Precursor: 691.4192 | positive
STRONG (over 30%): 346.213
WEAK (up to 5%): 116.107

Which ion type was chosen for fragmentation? [2M+H]+. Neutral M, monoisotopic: 345.2052. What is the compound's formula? C19H27N3O3. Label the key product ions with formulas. 346.213 C19H28N3O3+. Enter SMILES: CN(CC1CCCO1)C(=O)NCc1cccc(C(=O)N2CCCC2)c1. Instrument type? Bruker timsTOF Pro 2. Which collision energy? 20 eV. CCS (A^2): 263.4.
